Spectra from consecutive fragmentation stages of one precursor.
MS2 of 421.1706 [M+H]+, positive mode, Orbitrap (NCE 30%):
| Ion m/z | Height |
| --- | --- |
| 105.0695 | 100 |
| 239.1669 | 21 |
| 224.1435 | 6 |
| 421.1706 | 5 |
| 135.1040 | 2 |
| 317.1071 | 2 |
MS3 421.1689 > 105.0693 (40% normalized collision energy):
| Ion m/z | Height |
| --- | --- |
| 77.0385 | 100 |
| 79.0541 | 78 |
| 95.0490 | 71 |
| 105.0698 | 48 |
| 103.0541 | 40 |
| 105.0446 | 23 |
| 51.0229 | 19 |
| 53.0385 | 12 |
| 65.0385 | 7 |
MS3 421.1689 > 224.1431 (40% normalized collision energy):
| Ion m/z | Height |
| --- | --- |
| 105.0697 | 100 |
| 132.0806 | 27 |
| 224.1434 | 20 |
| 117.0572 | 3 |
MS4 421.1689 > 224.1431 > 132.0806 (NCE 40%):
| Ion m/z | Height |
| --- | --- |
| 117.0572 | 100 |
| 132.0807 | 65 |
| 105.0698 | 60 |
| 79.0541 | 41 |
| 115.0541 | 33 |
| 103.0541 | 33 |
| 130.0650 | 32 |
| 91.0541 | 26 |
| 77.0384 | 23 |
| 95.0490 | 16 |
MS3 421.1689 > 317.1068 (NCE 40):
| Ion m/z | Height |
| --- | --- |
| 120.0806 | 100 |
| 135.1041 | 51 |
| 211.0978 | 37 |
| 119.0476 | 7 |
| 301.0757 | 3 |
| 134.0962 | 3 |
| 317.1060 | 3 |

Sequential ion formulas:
C23H25N4O2S+ -(C15H16N4O2S)-> C8H9+
C23H25N4O2S+ -(C7H7N3O2S)-> C16H18N+ -(C7H8)-> C9H10N+
C23H25N4O2S+ -(C8H8)-> C15H17N4O2S+
1. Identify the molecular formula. C23H24N4O2S
2. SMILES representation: Cc1ccccc1CN(c1ccc(C(C)C)cc1)S(=O)(=O)c1cccn2cnnc12
